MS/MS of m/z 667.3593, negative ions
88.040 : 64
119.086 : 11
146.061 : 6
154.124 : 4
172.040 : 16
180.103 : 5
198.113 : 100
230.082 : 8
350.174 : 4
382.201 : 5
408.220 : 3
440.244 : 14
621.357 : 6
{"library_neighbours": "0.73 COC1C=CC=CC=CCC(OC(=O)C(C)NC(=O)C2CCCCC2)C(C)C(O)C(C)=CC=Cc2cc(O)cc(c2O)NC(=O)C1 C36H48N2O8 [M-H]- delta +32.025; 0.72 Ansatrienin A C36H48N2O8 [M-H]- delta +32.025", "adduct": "[M+HCOO]-", "neutral_mass": "622.3618", "formula": "C36H50N2O7", "precursor_ion": "C37H51N2O9-", "class": "Phenylpropanoids and polyketides / Macrolactams", "np_class": "Polyketides; Macrolides", "smiles": "COC1C=CC=CC=CCC(OC(=O)C(C)NC(=O)C2CCCCC2)C(C)C(O)C(C)=CCCc2cc(O)cc(c2)NC(=O)C1", "name": "Trienomycin A", "reported_from": "Streptomyces seoulensis", "instrument": "Orbitrap ID-X", "collision_energy": "stepped or merged NCE 15/20/60"}
